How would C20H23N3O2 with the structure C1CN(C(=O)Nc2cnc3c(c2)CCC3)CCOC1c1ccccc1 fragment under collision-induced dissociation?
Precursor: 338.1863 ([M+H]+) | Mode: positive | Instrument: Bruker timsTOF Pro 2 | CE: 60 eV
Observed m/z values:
* 117.0580: 2 C8H7N+
* 118.0655: 2 C8H8N+
* 133.0403: 14 C7H5N2O+
* 159.0564: 8 C9H7N2O+
* 161.0717: 100 C9H9N2O+
